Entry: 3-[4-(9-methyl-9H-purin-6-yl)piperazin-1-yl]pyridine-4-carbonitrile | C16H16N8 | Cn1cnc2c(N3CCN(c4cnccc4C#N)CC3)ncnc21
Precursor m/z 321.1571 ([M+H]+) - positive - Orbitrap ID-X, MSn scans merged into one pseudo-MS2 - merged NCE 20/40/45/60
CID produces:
mass|Int.
44.0494|9
79.0290|6
81.0446|5
83.0602|3
106.0399|10
108.0555|5
133.0508|16
135.0664|5
146.0711|6
149.0821|14
176.0931|100
202.1088|6
237.0619|3
265.0932|3
293.1246|3
321.1566|50
